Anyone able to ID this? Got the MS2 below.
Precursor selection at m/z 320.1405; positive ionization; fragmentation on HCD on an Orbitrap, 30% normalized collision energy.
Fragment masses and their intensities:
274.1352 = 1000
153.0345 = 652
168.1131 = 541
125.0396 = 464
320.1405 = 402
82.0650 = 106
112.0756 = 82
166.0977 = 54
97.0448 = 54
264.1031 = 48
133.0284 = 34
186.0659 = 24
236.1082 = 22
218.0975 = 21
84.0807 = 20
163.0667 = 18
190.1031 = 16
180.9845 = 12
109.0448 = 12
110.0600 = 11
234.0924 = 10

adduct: [M+H]+
neutral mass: 319.1332
neutral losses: CH2O2 (formic acid (or H2O + CO)) to 274.1352
formula: C16H18FN3O3
rdbe: 9
smiles: Cc1noc(C2CCN(C(C(=O)O)c3ccccc3F)CC2)n1
